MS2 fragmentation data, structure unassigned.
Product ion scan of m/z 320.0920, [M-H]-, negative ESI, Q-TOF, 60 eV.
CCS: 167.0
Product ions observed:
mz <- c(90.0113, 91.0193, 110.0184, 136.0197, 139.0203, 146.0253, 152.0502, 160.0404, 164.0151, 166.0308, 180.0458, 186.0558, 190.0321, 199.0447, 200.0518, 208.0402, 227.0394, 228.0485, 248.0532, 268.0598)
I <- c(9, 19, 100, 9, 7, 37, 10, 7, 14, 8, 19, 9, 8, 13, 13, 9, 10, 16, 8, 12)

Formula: C14H15F4NO3
Smiles: COC1(C(F)(F)F)CCCN(C(=O)c2cccc(O)c2F)C1
Name: 2-fluoro-3-[3-methoxy-3-(trifluoromethyl)piperidine-1-carbonyl]phenol
